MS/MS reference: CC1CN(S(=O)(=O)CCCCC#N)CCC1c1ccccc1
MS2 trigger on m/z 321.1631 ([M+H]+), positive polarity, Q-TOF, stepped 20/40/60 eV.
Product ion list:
321.1638:100[C17H25N2O2S+] 174.1284:49[C12H16N+] 117.0701:39[C9H9+] 91.0548:32[C7H7+] 132.0814:31[C9H10N+] 257.2019:30 82.0660:27[C5H8N+] 175.0543:26 176.1439:22[C12H18N+] 133.0888:17[C9H11N+] 159.1174:15[C12H15+] 68.0505:14[C4H6N+]
CCS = 173.1
